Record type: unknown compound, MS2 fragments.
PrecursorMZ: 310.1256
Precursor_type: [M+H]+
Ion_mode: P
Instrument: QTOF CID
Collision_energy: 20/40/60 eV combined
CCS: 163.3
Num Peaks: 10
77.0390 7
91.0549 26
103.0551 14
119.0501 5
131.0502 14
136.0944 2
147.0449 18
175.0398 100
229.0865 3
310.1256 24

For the [M+H]+ case the neutral comes to 310.1256 - 1.0073 = 309.1183 Da.
Of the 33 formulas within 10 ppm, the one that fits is C16H17F2NO3 (+2.2 ppm, RDBE 8).
Working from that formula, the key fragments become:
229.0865 C14H13O3+, loss of C2H5F2N
175.0398 C10H7O3+, loss of C6H11F2N
77.0390 C6H5+, loss of C10H13F2NO3; phenyl
Record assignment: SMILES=O=C(O)c1oc2ccccc2c1CN(CC(F)F)C1CCC1; formula=C16H17F2NO3
